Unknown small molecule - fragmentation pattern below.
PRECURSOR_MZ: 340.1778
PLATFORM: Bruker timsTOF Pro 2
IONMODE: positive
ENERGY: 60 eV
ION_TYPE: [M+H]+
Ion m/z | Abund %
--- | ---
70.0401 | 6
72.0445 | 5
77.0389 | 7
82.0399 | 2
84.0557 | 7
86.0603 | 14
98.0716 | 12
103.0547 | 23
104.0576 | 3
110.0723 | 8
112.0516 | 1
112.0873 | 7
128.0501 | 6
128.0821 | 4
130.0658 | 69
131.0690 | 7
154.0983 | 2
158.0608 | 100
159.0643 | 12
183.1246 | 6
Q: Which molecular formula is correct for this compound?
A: C18H21N5O2
Q: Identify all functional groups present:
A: amide; benzene ring; indole; morpholine
Q: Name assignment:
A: 3-[2-(4-ethyl-4H-1,2,4-triazol-3-yl)morpholine-4-carbonyl]-2-methyl-1H-indole
Q: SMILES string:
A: CCn1cnnc1C1CN(C(=O)c2c(C)[nH]c3ccccc23)CCO1
